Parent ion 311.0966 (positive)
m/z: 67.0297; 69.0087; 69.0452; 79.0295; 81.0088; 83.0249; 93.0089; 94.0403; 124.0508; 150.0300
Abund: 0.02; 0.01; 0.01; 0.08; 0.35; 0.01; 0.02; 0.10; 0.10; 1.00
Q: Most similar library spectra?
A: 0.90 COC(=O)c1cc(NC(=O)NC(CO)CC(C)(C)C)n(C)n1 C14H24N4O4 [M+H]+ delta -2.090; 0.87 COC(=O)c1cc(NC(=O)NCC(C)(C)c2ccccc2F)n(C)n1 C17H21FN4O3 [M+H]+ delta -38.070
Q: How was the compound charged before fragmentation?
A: [M+H]+
Q: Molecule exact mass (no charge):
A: 310.0889
Q: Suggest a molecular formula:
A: C10H13F3N4O4
Q: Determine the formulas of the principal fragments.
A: 150.0300 C6H4N3O2+; 124.0508 C5H6N3O+; 94.0403 C4H4N3+; 81.0088 C3HN2O+; 79.0295 C4H3N2+
Q: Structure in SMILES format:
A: COC(=O)c1cc(NC(=O)NCC(O)C(F)(F)F)n(C)n1
Q: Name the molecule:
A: methyl 1-methyl-5-{[(3,3,3-trifluoro-2-hydroxypropyl)carbamoyl]amino}-1H-pyrazole-3-carboxylate
Q: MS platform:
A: Bruker timsTOF Pro 2
Q: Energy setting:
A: 60 eV
Q: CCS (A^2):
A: 167.1
